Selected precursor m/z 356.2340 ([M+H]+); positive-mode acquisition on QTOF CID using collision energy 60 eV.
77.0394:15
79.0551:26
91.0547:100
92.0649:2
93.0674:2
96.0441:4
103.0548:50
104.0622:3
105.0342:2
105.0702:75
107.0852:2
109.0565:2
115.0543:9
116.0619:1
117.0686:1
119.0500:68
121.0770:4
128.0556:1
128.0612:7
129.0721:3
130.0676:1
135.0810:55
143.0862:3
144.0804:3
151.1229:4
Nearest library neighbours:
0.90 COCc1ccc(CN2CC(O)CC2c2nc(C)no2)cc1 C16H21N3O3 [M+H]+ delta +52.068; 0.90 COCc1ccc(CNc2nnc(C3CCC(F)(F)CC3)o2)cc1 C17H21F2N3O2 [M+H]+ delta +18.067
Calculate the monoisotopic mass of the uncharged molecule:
355.2260
What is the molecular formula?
C21H29N3O2
Translate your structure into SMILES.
N1(Cc2ccc(COC)cc2)CCC(Oc2ccnc(CN(C)C)c2)C1
